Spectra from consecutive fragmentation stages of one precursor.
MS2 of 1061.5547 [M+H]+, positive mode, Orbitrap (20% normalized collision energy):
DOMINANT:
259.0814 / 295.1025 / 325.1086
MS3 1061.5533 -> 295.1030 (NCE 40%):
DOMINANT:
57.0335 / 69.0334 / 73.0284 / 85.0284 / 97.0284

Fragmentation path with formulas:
C52H85O22+ -(C41H66O13)-> C11H19O9+
1. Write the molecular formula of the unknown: C52H84O22
2. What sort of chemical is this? Prenol lipids / Terpene glycosides
3. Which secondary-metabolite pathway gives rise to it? Terpenoids / Triterpenoids / Oleanane triterpenoids
4. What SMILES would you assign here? CC1(C)CCC2(C(=O)O)C(O)CC3(C)C(=CCC4C5(C)CCC(OC6OC(COC7OCC(O)C(O)C7OC7OCC(O)C(O)C7O)C(O)C(O)C6OC6OC(CO)C(O)C(O)C6O)C(C)(C)C5CCC43C)C2C1
